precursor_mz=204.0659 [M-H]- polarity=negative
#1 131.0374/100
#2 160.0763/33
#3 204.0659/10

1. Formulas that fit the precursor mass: C6H12ClN5O (+0.7 ppm), C9H13F2NS (-2.4 ppm), C11H11NO3 (-3.5 ppm); 5 CHNOPSFCl formulas within 5 ppm
2. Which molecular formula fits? C11H11NO3
3. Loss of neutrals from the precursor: CO2 (carbon dioxide) to 160.0763
4. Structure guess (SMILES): CCOc1cccc2[nH]c(C(=O)O)cc12
5. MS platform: Orbitrap ID-X, MSn scans merged into one pseudo-MS2
6. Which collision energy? NCE 15/20/40/60 merged
